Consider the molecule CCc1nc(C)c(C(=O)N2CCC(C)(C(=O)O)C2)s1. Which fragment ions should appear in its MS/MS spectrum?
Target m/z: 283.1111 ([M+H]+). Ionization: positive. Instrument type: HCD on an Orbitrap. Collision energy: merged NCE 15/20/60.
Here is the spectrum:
mz,intensity,formula
283.111,100,C13H19N2O3S+
70.995,36,
154.032,14,C7H8NOS+
84.081,13,C5H10N+
73.011,10,
56.049,10,C3H6N+
126.037,8,C6H8NS+
67.054,3,C5H7+
128.053,3,C6H10NS+
82.065,2,C5H8N+
54.034,2,C3H4N+
